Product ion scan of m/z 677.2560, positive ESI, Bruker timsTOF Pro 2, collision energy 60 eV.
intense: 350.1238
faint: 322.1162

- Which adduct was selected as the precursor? [2M+Na]+
- Formula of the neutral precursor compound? C16H17N5O3
- Resolved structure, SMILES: O=c1c2nnn(-c3ccccc3)c2ncn1CCOC1CCOC1
